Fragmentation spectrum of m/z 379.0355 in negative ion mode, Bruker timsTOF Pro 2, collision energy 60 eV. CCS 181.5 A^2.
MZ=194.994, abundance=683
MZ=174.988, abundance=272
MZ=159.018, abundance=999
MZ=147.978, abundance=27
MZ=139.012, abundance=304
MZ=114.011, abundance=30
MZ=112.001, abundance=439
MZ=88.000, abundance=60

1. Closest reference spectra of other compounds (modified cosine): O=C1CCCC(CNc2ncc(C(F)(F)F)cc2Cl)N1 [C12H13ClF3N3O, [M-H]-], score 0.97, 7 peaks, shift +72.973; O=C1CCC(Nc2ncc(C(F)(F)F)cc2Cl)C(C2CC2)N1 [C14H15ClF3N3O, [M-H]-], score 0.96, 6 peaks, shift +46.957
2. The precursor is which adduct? [M-H]-
3. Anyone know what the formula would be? C14H13Cl2F3N4O
4. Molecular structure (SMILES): FC(F)(F)c1cnc(NCCNC(=O)c2cc(Cl)cn2C)c(Cl)c1
5. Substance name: 4-chloro-N-(2-{[3-chloro-5-(trifluoromethyl)pyridin-2-yl]amino}ethyl)-1-methyl-1H-pyrrole-2-carboxamide
